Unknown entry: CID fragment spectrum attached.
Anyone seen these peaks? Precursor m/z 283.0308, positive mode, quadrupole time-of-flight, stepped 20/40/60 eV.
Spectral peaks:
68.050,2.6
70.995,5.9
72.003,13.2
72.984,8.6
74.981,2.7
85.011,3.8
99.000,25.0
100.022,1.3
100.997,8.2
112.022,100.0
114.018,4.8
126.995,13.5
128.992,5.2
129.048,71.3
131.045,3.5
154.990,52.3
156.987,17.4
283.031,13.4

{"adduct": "[M+H]+", "neutral_mass": "282.0230", "precursor_ion": "C12H12ClN2O2S+", "fragments": "154.990 C7H4ClO2+, 129.048 C5H9N2S+, 126.995 C6H4ClO+, 112.022 C5H6NS+, 99.000 C5H4Cl+", "formula": "C12H11ClN2O2S", "rdbe": "8", "groups": "amide; phenol; benzene ring; thiazole; aryl chloride", "smiles": "Cc1csc(CNC(=O)c2cc(Cl)ccc2O)n1", "name": "5-chloro-2-hydroxy-N-[(4-methyl-1,3-thiazol-2-yl)methyl]benzamide"}
